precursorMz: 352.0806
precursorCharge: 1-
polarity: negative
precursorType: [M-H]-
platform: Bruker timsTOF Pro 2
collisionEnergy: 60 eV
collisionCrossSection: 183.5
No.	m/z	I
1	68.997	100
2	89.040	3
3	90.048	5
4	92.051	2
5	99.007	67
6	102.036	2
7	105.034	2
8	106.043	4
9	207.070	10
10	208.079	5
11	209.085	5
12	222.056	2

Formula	C17H14F3NO4
Name	2-{4-[(2,2,2-trifluoroethoxy)methyl]benzamido}benzoic acid
Smiles	O=C(Nc1ccccc1C(=O)O)c1ccc(COCC(F)(F)F)cc1
